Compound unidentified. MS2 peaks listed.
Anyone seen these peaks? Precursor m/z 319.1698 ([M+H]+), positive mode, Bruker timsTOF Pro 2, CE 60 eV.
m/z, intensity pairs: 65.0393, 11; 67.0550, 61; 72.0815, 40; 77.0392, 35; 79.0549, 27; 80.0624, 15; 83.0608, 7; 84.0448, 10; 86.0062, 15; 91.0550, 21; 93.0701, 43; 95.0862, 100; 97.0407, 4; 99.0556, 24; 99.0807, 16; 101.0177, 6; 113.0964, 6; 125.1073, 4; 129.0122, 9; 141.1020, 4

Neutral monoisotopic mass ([M+H]+): 319.1698 - 1.0073 = 318.1625 Da
Accurate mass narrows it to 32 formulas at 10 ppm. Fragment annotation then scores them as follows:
C15H22N6S -0.4 ppm, 97%
C14H26N2O4S +3.8 ppm, 100%
C12H23FN6OS -4.0 ppm, 100%
Result: C14H26N2O4S (+3.8 ppm, RDBE 3). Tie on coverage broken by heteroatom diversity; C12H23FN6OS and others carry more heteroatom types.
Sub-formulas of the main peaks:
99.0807 C6H11O+, loss of C8H16N2O3S
99.0556 C4H7N2O+, loss of C10H20O3S
95.0862 C7H11+, loss of C7H16N2O4S
93.0701 C7H9+, loss of C7H18N2O4S
86.0062 C3H4NS+, loss of C11H23NO4
79.0549 C6H7+, loss of C8H20N2O4S
77.0392 C6H5+, loss of C8H22N2O4S
72.0815 C4H10N+, loss of C10H17NO4S
67.0550 C5H7+, loss of C9H20N2O4S
Fragment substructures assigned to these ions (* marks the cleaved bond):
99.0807 *C1OCCC1(C)C
99.0556 *NC1CCN(*)C1=O
72.0815 *CN(*)C(C)C
67.0550 *CCC(*)(C)C
Best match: CC(C)N1CCC(NS(=O)(=O)CC2OCCC2(C)C)C1=O [C14H26N2O4S]
